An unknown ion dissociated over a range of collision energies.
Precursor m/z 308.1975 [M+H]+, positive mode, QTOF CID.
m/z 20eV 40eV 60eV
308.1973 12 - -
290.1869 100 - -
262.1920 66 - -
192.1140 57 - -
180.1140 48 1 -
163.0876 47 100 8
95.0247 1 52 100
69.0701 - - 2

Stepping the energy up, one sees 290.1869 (C16H24N3O2+) lose its lead to 95.0247 (C4H3N2O+).
fragments: 290.1869 C16H24N3O2+, 262.1920 C15H24N3O+, 192.1140 C10H14N3O+, 180.1140 C9H14N3O+, 163.0876 C9H11N2O+, 95.0247 C4H3N2O+
formula: C16H25N3O3
smiles: CCC(CC)(CNC(=O)c1ccn(C2CCCC2)n1)C(=O)O
